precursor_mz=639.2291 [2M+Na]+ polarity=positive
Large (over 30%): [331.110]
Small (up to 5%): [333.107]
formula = C15H20N2O3S
instrument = Bruker timsTOF Pro 2
collision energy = 40 eV
ccs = 247.4
